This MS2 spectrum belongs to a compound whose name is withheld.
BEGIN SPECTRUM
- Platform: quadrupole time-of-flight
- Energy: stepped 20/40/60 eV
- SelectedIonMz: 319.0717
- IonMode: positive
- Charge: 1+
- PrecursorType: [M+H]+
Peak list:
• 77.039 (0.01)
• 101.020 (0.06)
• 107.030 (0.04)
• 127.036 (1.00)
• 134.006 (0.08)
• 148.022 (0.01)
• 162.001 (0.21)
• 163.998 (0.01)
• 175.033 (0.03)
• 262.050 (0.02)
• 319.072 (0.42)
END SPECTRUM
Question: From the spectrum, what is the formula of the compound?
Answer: C16H12F2N2OS
Question: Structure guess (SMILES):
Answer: c1(F)cccc(F)c1CN(C)C(=O)c1ccc2ncsc2c1
